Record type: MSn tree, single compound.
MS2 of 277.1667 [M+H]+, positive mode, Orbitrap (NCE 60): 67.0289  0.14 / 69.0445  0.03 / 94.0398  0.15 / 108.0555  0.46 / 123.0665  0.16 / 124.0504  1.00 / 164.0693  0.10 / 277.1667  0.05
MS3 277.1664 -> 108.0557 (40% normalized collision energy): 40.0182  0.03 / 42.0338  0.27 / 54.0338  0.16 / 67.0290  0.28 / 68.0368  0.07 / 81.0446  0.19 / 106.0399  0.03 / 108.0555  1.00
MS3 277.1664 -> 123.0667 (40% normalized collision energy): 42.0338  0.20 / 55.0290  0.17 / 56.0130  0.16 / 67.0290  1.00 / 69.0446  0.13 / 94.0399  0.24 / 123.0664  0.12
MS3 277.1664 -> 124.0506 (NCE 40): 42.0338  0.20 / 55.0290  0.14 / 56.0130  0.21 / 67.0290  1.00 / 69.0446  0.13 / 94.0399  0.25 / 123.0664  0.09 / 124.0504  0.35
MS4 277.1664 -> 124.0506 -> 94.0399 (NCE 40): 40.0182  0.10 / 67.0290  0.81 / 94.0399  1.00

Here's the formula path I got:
C14H21N4O2+ -(C9H14O2)-> C5H7N4+
1. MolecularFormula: C14H20N4O2
2. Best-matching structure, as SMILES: CCC1CC(Cc2nc(-c3cncn3C)no2)CCO1
